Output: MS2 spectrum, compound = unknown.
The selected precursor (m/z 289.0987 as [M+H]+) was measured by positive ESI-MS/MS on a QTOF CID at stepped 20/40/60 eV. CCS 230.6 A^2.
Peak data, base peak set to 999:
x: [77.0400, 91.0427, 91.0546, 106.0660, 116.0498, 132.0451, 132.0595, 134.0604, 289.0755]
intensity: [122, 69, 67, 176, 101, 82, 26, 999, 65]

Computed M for [M+H]+: 289.0987 - 1.0073 = 288.0914
Candidate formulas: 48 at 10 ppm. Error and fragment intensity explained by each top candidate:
C15H13FN2O3 +1.4 ppm, 100%
C12H14F2N2O4 -2.6 ppm, 100%
C11H12N8S +3.0 ppm, 100%
Candidates C15H13FN2O3 and C11H12N8S share identical fragment coverage; final call C15H13FN2O3 (+1.4 ppm, RDBE 10).
The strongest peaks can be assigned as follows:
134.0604 C8H8NO+, loss of C7H6FNO2
116.0498 C8H6N+, loss of C7H8FNO3
91.0546 C7H7+, loss of C8H7FN2O3
ID: CNc1ccccc1C(=O)Nc1ccc(F)c(C(=O)O)c1  FORMULA: C15H13FN2O3
